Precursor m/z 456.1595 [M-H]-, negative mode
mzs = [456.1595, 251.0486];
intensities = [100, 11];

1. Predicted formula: C23H27N3O5S
2. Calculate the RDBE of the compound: 12
3. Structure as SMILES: CCOC(=O)c1sc2nc(CN3CCc4cc(OC)c(OC)cc4C3C)[nH]c(=O)c2c1C
4. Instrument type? Orbitrap ID-X
5. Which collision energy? NCE 20%
